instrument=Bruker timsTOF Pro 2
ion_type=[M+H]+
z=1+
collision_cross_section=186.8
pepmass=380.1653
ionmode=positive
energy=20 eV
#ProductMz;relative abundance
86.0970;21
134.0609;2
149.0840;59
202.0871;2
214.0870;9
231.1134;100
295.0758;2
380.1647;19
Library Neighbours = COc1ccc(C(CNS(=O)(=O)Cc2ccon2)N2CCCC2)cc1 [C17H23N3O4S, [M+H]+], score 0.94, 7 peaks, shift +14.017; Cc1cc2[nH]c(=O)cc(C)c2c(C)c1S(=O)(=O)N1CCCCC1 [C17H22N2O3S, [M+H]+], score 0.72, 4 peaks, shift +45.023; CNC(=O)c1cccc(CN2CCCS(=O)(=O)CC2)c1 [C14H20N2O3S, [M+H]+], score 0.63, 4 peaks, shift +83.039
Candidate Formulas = C13H20F3N7O3 (+0.1 ppm), C13H28F2NO7P (+2.3 ppm), C18H25N3O4S (+3.8 ppm), C21H22ClN5 (+4.4 ppm), C19H26FN3S2 (+7.4 ppm); 85 CHNOPSFCl formulas within 10 ppm
Formula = C18H25N3O4S
Fragments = 149.0840 C9H11NO+; 86.0970 C5H12N+
Groups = methoxy; tertiary amine; sulfonamide; benzene ring; piperidine
Smiles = O(C)c1ccc(C(CNS(=O)(=O)Cc2ccon2)N2CCCCC2)cc1
